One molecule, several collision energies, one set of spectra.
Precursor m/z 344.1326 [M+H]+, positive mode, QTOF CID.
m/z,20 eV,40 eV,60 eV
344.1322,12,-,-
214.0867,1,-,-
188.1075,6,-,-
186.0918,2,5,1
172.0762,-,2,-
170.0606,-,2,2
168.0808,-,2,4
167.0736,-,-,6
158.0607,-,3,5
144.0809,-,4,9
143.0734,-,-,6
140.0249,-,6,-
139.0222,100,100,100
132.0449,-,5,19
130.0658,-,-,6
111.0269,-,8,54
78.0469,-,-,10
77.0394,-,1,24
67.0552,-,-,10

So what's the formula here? C19H21NO3S
Enter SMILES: Cc1cc(C(=O)N2CC(CCC(=O)O)Cc3ccccc32)c(C)s1
Identified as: 3-[1-(2,5-dimethylthiophene-3-carbonyl)-1,2,3,4-tetrahydroquinolin-3-yl]propanoic acid
